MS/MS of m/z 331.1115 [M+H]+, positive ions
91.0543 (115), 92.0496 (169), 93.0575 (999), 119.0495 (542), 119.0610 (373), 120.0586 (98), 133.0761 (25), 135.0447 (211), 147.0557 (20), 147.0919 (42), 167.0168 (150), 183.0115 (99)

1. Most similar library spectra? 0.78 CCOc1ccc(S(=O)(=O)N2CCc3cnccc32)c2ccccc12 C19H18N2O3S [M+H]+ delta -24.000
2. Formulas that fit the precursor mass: C17H18N2O3S (+1.2 ppm), C9H22N4O5S2 (+3.2 ppm), C13H24ClFO4S (-7.8 ppm), C11H18ClF3N4O2 (-8.5 ppm), C12H16F2N6OS (-9.7 ppm); 74 CHNOPSFCl formulas within 10 ppm
3. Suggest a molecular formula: C17H18N2O3S
4. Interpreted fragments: 119.0610 C7H7N2+; 119.0495 C8H7O+; 93.0575 C6H7N+
5. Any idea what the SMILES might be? O=S(=O)(c1ccc2c(c1)CCO2)N(Cc1ccccn1)C1CC1
6. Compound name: N-cyclopropyl-N-[(pyridin-2-yl)methyl]-2,3-dihydro-1-benzofuran-5-sulfonamide
7. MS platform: Bruker timsTOF Pro 2
8. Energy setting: 40 eV
9. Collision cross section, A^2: 174.6
